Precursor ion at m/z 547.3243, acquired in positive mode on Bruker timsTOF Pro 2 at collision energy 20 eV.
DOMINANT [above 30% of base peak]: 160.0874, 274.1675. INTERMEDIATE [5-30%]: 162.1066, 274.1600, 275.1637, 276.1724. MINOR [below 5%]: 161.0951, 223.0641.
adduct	[2M+H]+
formula	C14H19N5O
smiles	C1(C)CN(Cc2cnc3c(c2)c(C)nn3C)CC(=O)N1
name	4-({1,3-dimethyl-1H-pyrazolo[3,4-b]pyridin-5-yl}methyl)-6-methylpiperazin-2-one
